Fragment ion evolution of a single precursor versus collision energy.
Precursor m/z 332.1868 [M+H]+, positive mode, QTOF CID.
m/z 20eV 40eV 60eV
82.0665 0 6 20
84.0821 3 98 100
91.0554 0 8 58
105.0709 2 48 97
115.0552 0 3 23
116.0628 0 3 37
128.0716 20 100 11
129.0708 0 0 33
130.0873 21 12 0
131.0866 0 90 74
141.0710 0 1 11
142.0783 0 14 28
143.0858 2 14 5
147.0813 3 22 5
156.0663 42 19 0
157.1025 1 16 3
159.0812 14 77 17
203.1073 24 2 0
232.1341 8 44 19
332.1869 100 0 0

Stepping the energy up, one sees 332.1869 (C19H26NO4+) lose its lead to 84.0821 (C5H10N+).
1. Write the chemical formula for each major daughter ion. 232.1341 C14H18NO2+; 203.1073 C13H15O2+; 159.0812 C11H11O+; 157.1025 C12H13+; 156.0663 C7H10NO3+; 147.0813 C10H11O+; 143.0858 C11H11+; 142.0783 C11H10+
2. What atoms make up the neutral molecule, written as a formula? C19H25NO4
3. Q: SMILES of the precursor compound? C1N(C(=O)C2CCCOC2c2ccc(C)cc2)CCC1(C)C(=O)O
